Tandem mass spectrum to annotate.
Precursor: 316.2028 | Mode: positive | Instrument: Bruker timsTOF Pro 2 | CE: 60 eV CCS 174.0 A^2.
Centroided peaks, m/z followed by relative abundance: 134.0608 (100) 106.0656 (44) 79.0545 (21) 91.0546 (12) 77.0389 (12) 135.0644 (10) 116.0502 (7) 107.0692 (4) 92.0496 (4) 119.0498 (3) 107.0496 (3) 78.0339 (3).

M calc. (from [M+H]+): 316.2028 - 1.0073 = 315.1955 Da
Only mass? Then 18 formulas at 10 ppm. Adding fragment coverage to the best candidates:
C11H25N9S +0.5 ppm, 91%
C18H25N3O2 +2.7 ppm, 96%
C13H26ClN7 +5.4 ppm, 91%
C11H22FN9O +7.6 ppm, 92%
C13H23F2N7 -8.8 ppm, 92%
Selected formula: C18H25N3O2 (error +2.7 ppm, RDBE 8).
Fragment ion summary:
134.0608 C8H8NO+, loss of C10H18N2O
116.0502 C8H6N+, loss of C10H20N2O2
106.0656 C7H8N+, loss of C11H18N2O2
92.0496 C6H6N+, loss of C12H20N2O2
91.0546 C7H7+, loss of C11H19N3O2; benzyl/tropylium
79.0545 C6H7+, loss of C12H19N3O2
77.0389 C6H5+, loss of C12H21N3O2; phenyl
Formula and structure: C18H25N3O2; NC(=O)c1cccc(CN2CCCC(N3CCCCC3=O)C2)c1
